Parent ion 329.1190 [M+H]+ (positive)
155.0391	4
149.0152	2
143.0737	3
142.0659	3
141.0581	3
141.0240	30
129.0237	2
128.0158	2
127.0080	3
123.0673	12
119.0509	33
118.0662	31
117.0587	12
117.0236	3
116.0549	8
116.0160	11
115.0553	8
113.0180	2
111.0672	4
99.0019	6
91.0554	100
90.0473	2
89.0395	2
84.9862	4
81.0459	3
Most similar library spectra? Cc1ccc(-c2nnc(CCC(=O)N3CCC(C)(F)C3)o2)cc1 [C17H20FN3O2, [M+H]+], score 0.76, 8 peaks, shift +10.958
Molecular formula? C15H16N6OS
Product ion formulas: 141.0240 C4H5N4S+, 123.0673 C5H7N4+, 91.0554 C7H7+
Total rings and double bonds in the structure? 11
Inferred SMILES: C=CCn1c(N)nnc1SCc1noc(-c2ccccc2C)n1
Instrument: Bruker timsTOF Pro 2
Collision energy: 60 eV
CCS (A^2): 176.8
